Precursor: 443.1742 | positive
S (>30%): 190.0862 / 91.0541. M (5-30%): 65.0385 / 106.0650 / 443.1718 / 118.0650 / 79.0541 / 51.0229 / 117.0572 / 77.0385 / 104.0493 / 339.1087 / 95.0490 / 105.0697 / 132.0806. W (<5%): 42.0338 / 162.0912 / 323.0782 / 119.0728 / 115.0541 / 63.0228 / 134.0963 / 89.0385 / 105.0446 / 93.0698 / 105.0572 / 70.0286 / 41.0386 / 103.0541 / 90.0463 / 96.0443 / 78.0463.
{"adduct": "[M+H]+", "formula": "C22H26N4O4S", "groups": "amide, aniline nitrogen, sulfonamide, benzene ring, morpholine", "name": "N-[2-(3-cyclopropyl-2,2-dioxo-1,3-dihydro-2lambda6,1,3-benzothiadiazol-1-yl)ethyl]-4-(morpholin-4-yl)benzamide", "smiles": "O=C(NCCN1c2ccccc2N(C2CC2)S1(=O)=O)c1ccc(N2CCOCC2)cc1", "instrument": "Orbitrap ID-X, MSn scans merged into one pseudo-MS2", "collision_energy": "NCE 20/30/40/45/60 merged"}
